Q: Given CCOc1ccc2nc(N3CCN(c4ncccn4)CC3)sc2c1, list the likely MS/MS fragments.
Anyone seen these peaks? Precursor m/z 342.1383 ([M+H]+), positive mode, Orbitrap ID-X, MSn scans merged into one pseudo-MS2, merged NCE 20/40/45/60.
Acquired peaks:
53.013/0.03
69.045/0.03
79.029/0.04
80.049/0.12
81.045/0.03
95.060/0.11
96.056/0.07
97.011/0.04
97.040/0.18
122.071/1.00
125.005/0.05
148.087/0.25
151.009/0.03
152.016/0.04
164.040/0.04
166.032/0.04
192.035/0.06
193.043/0.31
221.074/0.50
342.138/0.92
